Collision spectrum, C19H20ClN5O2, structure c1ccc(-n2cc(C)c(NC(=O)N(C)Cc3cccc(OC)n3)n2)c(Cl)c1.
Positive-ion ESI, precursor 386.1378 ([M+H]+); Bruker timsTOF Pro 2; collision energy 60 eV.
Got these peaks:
77.040, 0.122 C6H5+
111.000, 0.185 C6H4Cl+
122.061, 0.908 C7H8NO+
130.065, 0.588
131.073, 0.444
138.012, 0.347
151.021, 0.122
155.061, 1.000 C10H7N2+
164.027, 0.392
165.024, 0.164
170.072, 0.127 C10H8N3+
171.079, 0.183
179.002, 0.213
191.038, 0.309 C10H8ClN2+
199.075, 0.165
234.044, 0.869 C11H9ClN3O+
Collision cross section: 190.2
